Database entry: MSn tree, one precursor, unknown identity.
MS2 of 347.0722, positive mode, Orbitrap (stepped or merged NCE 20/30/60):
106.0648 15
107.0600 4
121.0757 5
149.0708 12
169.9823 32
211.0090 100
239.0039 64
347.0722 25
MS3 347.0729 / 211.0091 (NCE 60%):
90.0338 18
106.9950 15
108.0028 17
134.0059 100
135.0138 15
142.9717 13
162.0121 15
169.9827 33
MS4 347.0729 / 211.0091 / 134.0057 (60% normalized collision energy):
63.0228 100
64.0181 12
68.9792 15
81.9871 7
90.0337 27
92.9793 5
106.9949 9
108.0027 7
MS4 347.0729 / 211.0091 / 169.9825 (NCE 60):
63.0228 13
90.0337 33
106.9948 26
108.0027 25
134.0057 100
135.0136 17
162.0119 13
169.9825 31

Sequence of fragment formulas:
C16H16ClN4OS+, minus C7H8N2O gives C9H8ClN2S+, minus C2H4ClN gives C7H4NS+
C16H16ClN4OS+, minus C7H8N2O gives C9H8ClN2S+, minus C2H3N gives C7H5ClNS+
Precursor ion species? [M+H]+
Give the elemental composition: C16H15ClN4OS
Structural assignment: CN(CC(=O)NCc1ccncc1)c1nc2c(Cl)cccc2s1
